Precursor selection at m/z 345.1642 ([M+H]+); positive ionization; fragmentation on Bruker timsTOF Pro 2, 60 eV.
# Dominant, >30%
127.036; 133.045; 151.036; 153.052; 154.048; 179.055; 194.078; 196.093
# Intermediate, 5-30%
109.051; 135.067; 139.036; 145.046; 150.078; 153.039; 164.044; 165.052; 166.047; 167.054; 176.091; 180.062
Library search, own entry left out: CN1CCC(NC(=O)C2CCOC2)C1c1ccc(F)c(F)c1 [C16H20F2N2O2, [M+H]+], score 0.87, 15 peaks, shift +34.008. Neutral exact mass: 344.1561. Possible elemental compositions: C17H18F2N6 (+2.4 ppm), C11H20F4N6O2 (-4.3 ppm), C13H24ClF3N4O (-6.2 ppm); 62 CHNOPSFCl formulas within 10 ppm. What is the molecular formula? C17H18F2N6. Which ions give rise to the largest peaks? 194.078 C11H10F2N+, 179.055 C10H7F2N+, 153.052 C9H7F2+, 133.045 C9H6F+, 127.036 C7H5F2+. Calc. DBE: 11. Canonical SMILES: CN1CCC(Nc2cc(C)nc3ncnn23)C1c1ccc(F)c(F)c1.
